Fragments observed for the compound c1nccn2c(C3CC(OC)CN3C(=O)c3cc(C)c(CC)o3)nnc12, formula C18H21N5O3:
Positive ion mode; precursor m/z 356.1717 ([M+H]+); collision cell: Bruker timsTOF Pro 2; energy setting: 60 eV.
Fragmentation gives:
137.0601   1.00 <C8H9O2+> / 122.0367   0.04 / 121.0511   0.03 <C5H5N4+> / 94.0414   0.03 / 81.0705   0.11 <C6H9+> / 79.0548   0.08 <C6H7+> / 77.0390   0.02 <C6H5+>
CCS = 190.8
